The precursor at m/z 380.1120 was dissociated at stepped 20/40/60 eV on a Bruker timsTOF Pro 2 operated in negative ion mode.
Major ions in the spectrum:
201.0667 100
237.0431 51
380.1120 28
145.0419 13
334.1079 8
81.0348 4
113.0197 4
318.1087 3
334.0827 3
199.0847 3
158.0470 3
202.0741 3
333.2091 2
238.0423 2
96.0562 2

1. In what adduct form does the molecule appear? [M+HCOO]-
2. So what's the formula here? C15H18ClN5O2
3. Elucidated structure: Cn1cnnc1CC1(O)CCCN(C(=O)c2ccncc2Cl)C1
4. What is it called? 1-(3-chloropyridine-4-carbonyl)-3-[(4-methyl-4H-1,2,4-triazol-3-yl)methyl]piperidin-3-ol
